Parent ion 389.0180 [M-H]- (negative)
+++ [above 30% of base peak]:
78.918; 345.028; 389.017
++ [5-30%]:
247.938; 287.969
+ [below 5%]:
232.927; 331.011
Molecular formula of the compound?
C14H19BrN2O4S
Which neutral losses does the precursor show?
CO2 (carbon dioxide) to 345.028
Are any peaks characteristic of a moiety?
78.918 = bromide
Top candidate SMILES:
Cc1ccc(Br)cc1S(=O)(=O)NC1CCN(CC(=O)O)CC1
Title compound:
2-[4-(5-bromo-2-methylbenzenesulfonamido)piperidin-1-yl]acetic acid
Which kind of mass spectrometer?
Bruker timsTOF Pro 2
Collision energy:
stepped 20/40/60 eV
CCS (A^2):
191.2
